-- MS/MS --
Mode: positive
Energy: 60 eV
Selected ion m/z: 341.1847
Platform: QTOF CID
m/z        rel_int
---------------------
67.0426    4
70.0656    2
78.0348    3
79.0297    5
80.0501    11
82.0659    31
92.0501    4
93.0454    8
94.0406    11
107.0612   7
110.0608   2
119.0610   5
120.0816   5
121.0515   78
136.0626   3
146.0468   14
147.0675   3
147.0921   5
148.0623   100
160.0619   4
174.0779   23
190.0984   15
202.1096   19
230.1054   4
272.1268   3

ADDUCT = [M+H]+
CANDIDATE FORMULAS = C13H29FN4OS2 (+2.2 ppm), C14H29ClN2O5 (+2.7 ppm), C16H20N8O (+4.2 ppm), C13H30ClN4O2P (-6.1 ppm), C21H22F2N2 (+6.8 ppm); 39 CHNOPSFCl formulas within 10 ppm
FORMULA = C16H20N8O
PRECURSOR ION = C16H21N8O+
GROUPS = primary amine, piperidine
NAME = 1-[5-(1-{[1,2,4]triazolo[4,3-b]pyridazin-6-yl}piperidin-4-yl)-1,2,4-oxadiazol-3-yl]cyclobutan-1-amine
SMILES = NC1(c2noc(C3CCN(c4ccc5nncn5n4)CC3)n2)CCC1
